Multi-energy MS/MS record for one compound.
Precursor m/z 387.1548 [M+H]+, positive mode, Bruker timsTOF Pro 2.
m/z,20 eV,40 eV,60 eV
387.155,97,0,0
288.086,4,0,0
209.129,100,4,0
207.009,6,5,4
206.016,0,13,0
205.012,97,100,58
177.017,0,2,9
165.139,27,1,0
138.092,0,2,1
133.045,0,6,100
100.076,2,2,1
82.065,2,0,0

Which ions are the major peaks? 209.129 C11H17N2O2+, 205.012 C11H6FOS+. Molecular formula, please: C21H23FN2O2S. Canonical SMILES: C1(N2CCCCC2=O)CCN(C(=O)c2ccc(-c3ccc(F)cc3)s2)CC1.
